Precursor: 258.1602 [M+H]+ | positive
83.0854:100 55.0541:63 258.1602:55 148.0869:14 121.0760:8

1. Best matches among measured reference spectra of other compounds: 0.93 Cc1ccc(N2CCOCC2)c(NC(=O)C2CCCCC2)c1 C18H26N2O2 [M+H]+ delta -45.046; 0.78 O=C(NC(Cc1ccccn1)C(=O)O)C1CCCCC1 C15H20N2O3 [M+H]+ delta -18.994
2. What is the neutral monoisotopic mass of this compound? 257.1528
3. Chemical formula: C15H19N3O
4. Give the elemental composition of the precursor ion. C15H20N3O+
5. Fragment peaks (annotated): 148.0869 C8H10N3+; 83.0854 C6H11+; 55.0541 C4H7+
6. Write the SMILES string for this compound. Cc1cccn2c(NC(=O)C(C)C3CCC3)cnc12
7. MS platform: Orbitrap ID-X
8. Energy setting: 30% (normalized)
